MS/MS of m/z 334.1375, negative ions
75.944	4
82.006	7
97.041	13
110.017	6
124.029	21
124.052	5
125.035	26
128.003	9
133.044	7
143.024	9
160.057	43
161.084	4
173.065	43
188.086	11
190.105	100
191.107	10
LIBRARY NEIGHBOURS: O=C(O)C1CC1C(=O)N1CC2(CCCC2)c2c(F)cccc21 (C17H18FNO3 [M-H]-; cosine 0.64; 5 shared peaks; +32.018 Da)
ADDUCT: [M-H]-
NEUTRAL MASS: 335.1445
CANDIDATE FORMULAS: C17H19F2N3O2 (+0.7 ppm), C11H24ClF2N3O4 (+7.3 ppm), C15H18F5N3 (+8.0 ppm), C9H20F3N5O5 (+9.3 ppm); 45 CHNOPSFCl formulas within 10 ppm
FORMULA: C17H19F2N3O2
GROUPS: amide, benzene ring, pyrazole, aryl fluoride
SMILES: Cn1nc(C(=O)NCC2(c3c(F)cccc3F)CCCC2)cc1O
INSTRUMENT: Bruker timsTOF Pro 2
COLLISION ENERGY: 60 eV
CCS: 182.9
